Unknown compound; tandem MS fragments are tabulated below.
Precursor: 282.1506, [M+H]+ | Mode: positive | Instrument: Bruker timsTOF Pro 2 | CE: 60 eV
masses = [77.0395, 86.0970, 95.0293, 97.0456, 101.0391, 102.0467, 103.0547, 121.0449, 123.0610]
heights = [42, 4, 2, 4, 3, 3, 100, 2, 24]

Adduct [M+H]+ -> M = 282.1506 - 1.0073 = 281.1433 Da
formula_candidates=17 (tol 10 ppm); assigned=C15H20FNO3; error=+2.1 ppm; rdbe=6
Annotated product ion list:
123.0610 C8H8F+, loss of C7H13NO3
103.0547 C8H7+, loss of C7H14FNO3
102.0467 C8H6+, loss of C7H15FNO3
101.0391 C8H5+, loss of C7H16FNO3
97.0456 C6H6F+, loss of C9H15NO3
86.0970 C5H12N+, loss of C10H9FO3; leucine/isoleucine immonium
Proposed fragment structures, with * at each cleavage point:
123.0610 *C(C)c1ccccc1F
103.0547 *c1ccccc1C(*)C
102.0467 *c1ccccc1C(*)C
101.0391 *c1ccccc1C(*)C
Confirmed: CCC(C)C(NC(=O)C(C)c1ccccc1F)C(=O)O (C15H20FNO3).
